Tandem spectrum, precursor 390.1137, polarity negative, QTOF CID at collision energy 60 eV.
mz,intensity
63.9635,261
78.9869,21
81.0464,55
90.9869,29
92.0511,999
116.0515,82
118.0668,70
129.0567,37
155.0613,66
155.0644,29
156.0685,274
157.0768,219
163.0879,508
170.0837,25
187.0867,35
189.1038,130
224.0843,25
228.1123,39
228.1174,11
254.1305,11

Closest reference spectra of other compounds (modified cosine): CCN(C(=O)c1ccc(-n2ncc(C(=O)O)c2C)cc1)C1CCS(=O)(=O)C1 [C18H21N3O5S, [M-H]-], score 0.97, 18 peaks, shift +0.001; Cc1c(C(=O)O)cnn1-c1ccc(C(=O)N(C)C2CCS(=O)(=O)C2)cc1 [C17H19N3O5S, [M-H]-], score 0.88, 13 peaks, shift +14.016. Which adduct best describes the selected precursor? [M+Cl]-. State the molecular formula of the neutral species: C18H18FN5O2. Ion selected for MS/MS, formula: C18H18ClFN5O2-. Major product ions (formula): 228.1123 C13H14N3O-, 92.0511 C6H6N-. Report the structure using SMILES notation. COc1cc(Cc2cnc(N)nc2N)ccc1OCc1ccncc1F. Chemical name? 5-({4-[(3-fluoropyridin-4-yl)methoxy]-3-methoxyphenyl}methyl)pyrimidine-2,4-diamine.
